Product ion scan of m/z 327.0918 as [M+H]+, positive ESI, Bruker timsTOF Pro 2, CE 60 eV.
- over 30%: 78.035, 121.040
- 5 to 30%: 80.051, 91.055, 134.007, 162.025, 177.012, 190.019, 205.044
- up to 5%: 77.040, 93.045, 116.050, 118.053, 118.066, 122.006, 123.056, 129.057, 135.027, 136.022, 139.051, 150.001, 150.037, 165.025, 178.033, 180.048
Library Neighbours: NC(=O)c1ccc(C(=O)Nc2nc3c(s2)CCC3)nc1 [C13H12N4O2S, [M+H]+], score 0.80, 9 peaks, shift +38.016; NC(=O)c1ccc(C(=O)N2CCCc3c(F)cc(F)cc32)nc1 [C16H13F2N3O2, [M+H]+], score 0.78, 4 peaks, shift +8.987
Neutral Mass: 326.0837
Candidate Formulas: C11H17F3N4S2 (-0.5 ppm), C8H16ClFN8OS (+1.5 ppm), C16H14N4O2S (+2.4 ppm); 84 CHNOPSFCl formulas within 10 ppm
Formula: C16H14N4O2S
Fragments: 205.044 C10H9N2OS+; 121.040 C6H5N2O+; 78.035 C5H4N+
Smiles: CCc1ccc2nc(NC(=O)c3ccc(C(N)=O)cn3)sc2c1
